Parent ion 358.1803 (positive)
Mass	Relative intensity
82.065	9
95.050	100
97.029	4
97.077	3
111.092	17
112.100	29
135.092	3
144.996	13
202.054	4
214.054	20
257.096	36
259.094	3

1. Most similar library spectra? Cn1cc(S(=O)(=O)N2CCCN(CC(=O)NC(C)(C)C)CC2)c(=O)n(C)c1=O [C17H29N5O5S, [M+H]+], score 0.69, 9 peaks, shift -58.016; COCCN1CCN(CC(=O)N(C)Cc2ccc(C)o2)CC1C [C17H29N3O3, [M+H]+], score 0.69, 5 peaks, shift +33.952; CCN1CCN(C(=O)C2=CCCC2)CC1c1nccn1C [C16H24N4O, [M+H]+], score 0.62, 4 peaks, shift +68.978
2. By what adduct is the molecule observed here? [M+H]+
3. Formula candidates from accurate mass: C16H27N3O4S (+2.2 ppm), C15H29ClFNO5 (+3.3 ppm), C13H29Cl2N5O2 (+8.9 ppm), C21H27NO2S (-9.0 ppm); 55 CHNOPSFCl formulas within 10 ppm
4. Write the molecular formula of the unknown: C16H27N3O4S
5. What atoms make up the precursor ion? C16H28N3O4S+
6. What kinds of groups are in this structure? amide, tertiary amine, sulfonamide, furan
7. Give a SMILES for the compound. CCN(CC)C(=O)CN1CCCN(S(=O)(=O)c2ccc(C)o2)CC1
8. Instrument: Bruker timsTOF Pro 2
9. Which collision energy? 40 eV
10. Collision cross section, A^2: 185.0
